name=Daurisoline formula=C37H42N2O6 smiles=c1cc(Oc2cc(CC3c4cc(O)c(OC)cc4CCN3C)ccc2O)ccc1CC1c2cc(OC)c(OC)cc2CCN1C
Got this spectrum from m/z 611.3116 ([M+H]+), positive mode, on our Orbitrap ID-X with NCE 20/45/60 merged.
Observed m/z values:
strong (>30%): 192.102
medium (5-30%): 206.118 177.078 143.049 175.075 189.091 611.312 151.075
weak (<5%): 165.091 190.086 266.130 175.099 213.091 160.075 174.067 251.106
